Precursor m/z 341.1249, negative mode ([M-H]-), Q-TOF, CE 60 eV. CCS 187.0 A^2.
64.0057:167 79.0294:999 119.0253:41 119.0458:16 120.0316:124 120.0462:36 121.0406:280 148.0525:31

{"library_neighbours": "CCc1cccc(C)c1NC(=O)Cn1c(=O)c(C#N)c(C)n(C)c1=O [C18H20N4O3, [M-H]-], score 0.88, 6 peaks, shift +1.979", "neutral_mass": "342.1328", "candidate_formulas": "C17H18N4O4 (-1.8 ppm), C16H26Cl2F2O (-2.0 ppm), C9H20ClFN8O3 (-2.7 ppm), C14H27FO4S2 (-3.8 ppm); 66 CHNOPSFCl formulas within 10 ppm", "formula": "C17H18N4O4", "fragments": "121.0406 C6H5N2O-, 120.0462 C7H6NO-, 119.0253 C6H3N2O-", "smiles": "COc1cccc(CNC(=O)Cn2c(=O)c(C#N)c(C)n(C)c2=O)c1"}
